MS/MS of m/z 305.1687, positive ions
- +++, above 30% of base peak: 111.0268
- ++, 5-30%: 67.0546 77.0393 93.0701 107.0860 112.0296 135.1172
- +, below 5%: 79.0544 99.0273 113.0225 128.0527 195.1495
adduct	[M+H]+
candidate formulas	C17H24N2OS (+1.6 ppm), C16H26ClFO2 (+2.9 ppm), C12H19F3N6 (-3.0 ppm); 26 CHNOPSFCl formulas within 10 ppm
formula	C17H24N2OS
precursor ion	C17H25N2OS+
smiles	O=C(NCCc1cccs1)NC1CC2CC1C1CCCC21
name	3-[2-(thiophen-2-yl)ethyl]-1-{tricyclo[5.2.1.0,2,6]decan-8-yl}urea
instrument	Bruker timsTOF Pro 2
collision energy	40 eV
ccs	172.7
